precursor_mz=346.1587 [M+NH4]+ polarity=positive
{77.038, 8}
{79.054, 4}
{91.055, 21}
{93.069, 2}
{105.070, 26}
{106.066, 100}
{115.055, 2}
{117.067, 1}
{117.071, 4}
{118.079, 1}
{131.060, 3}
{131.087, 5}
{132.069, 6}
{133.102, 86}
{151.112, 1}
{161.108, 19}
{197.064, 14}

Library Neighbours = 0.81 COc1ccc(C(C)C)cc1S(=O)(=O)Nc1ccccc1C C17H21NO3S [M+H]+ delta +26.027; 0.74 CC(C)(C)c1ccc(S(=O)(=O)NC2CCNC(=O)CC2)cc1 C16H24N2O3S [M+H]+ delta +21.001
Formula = C18H20N2O2S
Smiles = CC(C)(C)c1ccc(S(=O)(=O)N(CC#N)c2ccccc2)cc1
Instrument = Bruker timsTOF Pro 2
Collision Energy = 40 eV
Ccs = 187.7
